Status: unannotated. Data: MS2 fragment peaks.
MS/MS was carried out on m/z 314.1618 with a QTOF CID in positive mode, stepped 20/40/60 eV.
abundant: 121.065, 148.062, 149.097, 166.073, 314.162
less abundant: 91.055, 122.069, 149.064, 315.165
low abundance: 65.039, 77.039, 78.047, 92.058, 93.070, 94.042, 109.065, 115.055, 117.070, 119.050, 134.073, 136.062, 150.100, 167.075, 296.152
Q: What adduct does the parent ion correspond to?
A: [M+H]+
Q: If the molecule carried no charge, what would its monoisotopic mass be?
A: 313.1539
Q: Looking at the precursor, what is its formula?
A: C16H20N5O2+
Q: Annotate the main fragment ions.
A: 296.152 C16H18N5O+, 166.073 C6H8N5O+, 149.097 C10H13O+, 148.062 C6H6N5+, 121.065 C8H9O+, 91.055 C7H7+, 77.039 C6H5+
Q: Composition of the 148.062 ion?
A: C6H6N5+
Q: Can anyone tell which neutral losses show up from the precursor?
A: H2O (water) to 296.152
Q: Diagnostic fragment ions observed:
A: 91.055 = benzyl/tropylium; 77.039 = phenyl
Q: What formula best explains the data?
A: C16H19N5O2
Q: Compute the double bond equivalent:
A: 10
Q: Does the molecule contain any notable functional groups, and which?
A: alcohol; methoxy; aniline nitrogen; benzene ring
Q: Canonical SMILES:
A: CCC(Nc1ccc2nnc(CO)n2n1)c1ccc(OC)cc1
Q: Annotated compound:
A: (6-{[1-(4-methoxyphenyl)propyl]amino}-[1,2,4]triazolo[4,3-b]pyridazin-3-yl)methanol
